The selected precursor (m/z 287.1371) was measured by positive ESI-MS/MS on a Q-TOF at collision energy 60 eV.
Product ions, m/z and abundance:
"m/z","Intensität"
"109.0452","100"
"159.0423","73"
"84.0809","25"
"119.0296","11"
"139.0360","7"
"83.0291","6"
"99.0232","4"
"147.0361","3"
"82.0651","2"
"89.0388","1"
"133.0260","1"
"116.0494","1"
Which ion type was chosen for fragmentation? [M+H]+. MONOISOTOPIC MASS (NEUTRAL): 286.1293. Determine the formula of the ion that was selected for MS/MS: C14H18F3N2O+. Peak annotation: 159.0423 C8H6F3+; 119.0296 C8H4F+; 109.0452 C7H6F+; 99.0232 C8H3+; 84.0809 C5H10N+. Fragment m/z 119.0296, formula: C8H4F+. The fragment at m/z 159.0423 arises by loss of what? C6H12N2O. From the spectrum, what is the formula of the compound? C14H17F3N2O. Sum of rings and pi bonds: 6. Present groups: lactam; secondary amine; benzene ring; trifluoromethyl. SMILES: O=C1NCCCCC1NCc1ccccc1C(F)(F)F.
